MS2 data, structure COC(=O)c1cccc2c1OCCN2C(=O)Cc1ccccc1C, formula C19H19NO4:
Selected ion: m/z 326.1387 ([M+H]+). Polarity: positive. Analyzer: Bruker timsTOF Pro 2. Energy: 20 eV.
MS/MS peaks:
105.070|11 [C8H9+]; 162.055|33 [C9H8NO2+]; 194.082|21 [C10H12NO3+]; 294.113|100 [C18H16NO3+]; 326.139|59 [C19H20NO4+]
CCS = 177.6
